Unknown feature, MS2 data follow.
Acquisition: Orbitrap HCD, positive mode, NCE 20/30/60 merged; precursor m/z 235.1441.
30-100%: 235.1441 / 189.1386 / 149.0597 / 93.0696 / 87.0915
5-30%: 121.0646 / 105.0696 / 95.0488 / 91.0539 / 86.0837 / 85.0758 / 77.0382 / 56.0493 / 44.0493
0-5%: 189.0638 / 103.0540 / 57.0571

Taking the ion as [M+H]+, the neutral mass is 235.1441 - 1.0073 = 234.1368 Da.
Against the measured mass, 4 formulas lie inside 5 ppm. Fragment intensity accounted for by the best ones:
C13H18N2O2 0.0 ppm, 99%
C6H18N8S -2.9 ppm, 49%
C8H19ClN6 +3.6 ppm, 31%
C10H19FN2O3 -4.9 ppm, 31%
m/z 93.0696: C7H9+ (C13H18N2O2); unassigned (C6H18N8S).
The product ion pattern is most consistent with C13H18N2O2 (mass error 0.0 ppm, RDBE 6).
Here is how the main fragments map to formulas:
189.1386 C12H17N2+, loss of formic acid (or H2O + CO) (CH2O2)
149.0597 C9H9O2+, loss of C4H10N2
93.0696 C7H9+, loss of C6H10N2O2
91.0539 C7H7+, loss of C6H12N2O2; benzyl/tropylium
87.0915 C4H11N2+, loss of C9H8O2
Formula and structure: C13H18N2O2; Cc1cccc(C(C(=O)O)N2CCNCC2)c1
Remember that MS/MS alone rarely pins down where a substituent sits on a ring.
